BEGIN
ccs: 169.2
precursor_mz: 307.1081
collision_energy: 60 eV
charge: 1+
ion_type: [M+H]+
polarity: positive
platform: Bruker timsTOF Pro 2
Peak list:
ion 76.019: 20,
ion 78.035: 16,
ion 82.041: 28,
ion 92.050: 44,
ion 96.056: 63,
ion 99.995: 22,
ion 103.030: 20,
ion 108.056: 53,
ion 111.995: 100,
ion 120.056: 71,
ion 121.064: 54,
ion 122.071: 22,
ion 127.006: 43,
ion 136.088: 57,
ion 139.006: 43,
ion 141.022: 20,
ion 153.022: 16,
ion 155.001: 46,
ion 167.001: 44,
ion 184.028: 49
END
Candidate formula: C13H15ClN6O. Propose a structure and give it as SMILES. NC(=O)c1cnc(N2CCCC(c3nnc[nH]3)C2)c(Cl)c1.
